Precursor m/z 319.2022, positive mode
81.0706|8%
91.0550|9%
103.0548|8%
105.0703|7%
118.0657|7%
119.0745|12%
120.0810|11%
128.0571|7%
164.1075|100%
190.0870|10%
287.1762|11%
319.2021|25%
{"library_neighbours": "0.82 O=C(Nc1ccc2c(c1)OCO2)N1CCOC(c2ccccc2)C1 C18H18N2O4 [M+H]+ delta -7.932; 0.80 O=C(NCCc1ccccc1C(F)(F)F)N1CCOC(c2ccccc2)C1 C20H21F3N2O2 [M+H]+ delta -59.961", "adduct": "[M+H]+", "formula": "C18H26N2O3", "smiles": "COC1CCC(NC(=O)N2CCOC(c3ccccc3)C2)CC1", "instrument": "Bruker timsTOF Pro 2", "collision_energy": "stepped 20/40/60 eV", "ccs": "181.6"}
